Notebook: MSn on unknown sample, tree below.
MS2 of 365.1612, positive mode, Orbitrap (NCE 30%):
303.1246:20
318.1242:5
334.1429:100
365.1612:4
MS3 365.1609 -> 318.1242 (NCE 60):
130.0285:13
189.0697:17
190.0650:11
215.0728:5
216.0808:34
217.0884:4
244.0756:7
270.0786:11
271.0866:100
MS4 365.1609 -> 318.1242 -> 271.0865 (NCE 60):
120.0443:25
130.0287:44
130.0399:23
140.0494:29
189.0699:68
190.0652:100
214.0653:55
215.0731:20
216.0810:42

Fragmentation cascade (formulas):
C20H21N4O3+ -(CH5NO)-> C19H16N3O2+ -(CH5NO)-> C18H11N2O+
Adduct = [M+H]+
Formula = C20H20N4O3
Smiles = CON=C(N)c1ccc(-c2ccc(-c3ccc(C(N)=NOC)cc3)o2)cc1
